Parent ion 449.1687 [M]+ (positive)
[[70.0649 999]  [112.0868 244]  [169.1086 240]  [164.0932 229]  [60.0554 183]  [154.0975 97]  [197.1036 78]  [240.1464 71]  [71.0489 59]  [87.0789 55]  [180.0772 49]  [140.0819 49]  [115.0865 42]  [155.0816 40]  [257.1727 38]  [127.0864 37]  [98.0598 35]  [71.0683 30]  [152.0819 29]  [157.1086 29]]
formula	C15H27N7O7S
precursor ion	C15H27N7O7S+
fragments	169.1086 C7H13N4O+, 112.0868 C5H10N3+, 70.0649 C4H8N+
instrument	Orbitrap ID-X
collision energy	60% (normalized)
